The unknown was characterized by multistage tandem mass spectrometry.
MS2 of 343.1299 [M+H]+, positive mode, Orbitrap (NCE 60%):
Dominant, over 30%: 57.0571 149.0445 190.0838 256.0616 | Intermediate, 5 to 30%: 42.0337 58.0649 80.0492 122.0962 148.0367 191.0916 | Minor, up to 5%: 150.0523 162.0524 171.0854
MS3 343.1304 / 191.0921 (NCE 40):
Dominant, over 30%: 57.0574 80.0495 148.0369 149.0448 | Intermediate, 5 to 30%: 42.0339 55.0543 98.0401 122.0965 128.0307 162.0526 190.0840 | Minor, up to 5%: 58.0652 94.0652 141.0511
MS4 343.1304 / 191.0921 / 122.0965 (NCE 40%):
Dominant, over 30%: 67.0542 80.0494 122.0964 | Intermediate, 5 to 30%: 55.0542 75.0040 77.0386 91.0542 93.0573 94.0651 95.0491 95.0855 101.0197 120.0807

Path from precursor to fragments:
C13H22F3N2O3S+, minus C4H10NO3S gives C9H12F3N+
Formula: C13H21F3N2O3S
Smiles: CC(C)NC(=O)CN1CC2C(C(F)(F)F)(CCCS2(=O)=O)C1
